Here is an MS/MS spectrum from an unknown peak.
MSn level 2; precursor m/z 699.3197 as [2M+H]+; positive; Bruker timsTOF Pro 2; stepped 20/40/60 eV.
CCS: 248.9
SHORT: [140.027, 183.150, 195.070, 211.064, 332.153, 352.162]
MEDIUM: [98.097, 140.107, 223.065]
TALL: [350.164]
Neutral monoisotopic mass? 349.1557
Precursor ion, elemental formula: C36H49Cl2N6O4+
Label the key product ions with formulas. 350.164 C18H25ClN3O2+; 211.064 C10H12ClN2O+; 183.150 C10H19N2O+; 140.107 C8H14NO+; 98.097 C6H12N+
Determine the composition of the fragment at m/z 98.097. C6H12N+
What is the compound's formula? C18H24ClN3O2
Rings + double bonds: 8
Key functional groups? amide, lactam, secondary amine, benzene ring, piperidine, aryl chloride
Suggested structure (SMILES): CC(=O)N1CCC(NC2CCN(c3ccccc3Cl)C2=O)C(C)C1
Identify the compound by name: 3-[(1-acetyl-3-methylpiperidin-4-yl)amino]-1-(2-chlorophenyl)pyrrolidin-2-one
